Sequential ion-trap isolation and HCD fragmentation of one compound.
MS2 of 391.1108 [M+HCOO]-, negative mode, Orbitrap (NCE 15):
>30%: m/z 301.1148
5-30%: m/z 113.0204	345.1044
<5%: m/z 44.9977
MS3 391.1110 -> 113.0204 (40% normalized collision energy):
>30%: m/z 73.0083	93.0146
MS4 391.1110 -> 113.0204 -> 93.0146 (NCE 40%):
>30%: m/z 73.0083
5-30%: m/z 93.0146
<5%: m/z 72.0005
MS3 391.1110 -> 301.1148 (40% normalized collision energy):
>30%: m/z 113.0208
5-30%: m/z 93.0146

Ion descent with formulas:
C19H17F2N2O5- -(C2H2O4)-> C17H15F2N2O-
formula	C18H16F2N2O3
smiles	Cc1ccc(N2CC(CNC(=O)c3c(F)cccc3F)OC2=O)cc1
